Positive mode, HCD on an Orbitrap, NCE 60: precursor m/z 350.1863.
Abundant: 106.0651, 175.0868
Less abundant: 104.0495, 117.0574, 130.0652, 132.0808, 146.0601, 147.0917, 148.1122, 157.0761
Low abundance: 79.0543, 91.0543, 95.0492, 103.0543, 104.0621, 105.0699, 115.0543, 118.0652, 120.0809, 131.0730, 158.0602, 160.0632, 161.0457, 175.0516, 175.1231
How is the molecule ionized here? [M+H]+. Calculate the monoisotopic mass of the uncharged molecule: 349.1790. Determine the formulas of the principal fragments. 175.0868 C10H11N2O+, 157.0761 C10H9N2+, 148.1122 C10H14N+, 147.0917 C9H11N2+, 146.0601 C9H8NO+, 132.0808 C9H10N+, 106.0651 C7H8N+, 104.0495 C7H6N+. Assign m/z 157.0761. C10H9N2+. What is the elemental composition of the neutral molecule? C21H23N3O2. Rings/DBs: 12. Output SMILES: CC1CCc2ccccc2N1C(=O)CNc1ccc2c(c1)C(=O)NCC2.
